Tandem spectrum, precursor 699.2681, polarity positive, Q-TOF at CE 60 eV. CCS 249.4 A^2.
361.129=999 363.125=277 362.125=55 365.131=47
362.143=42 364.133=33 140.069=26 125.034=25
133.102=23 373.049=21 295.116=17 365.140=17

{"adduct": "[2M+Na]+", "formula": "C17H23ClN2O3", "fragments": "361.129 C17H23ClN2NaO3+", "rdbe": "7", "smiles": "c1cc(C2(CNC(=O)N3CCOC(CO)C3)CCC2)ccc1Cl"}
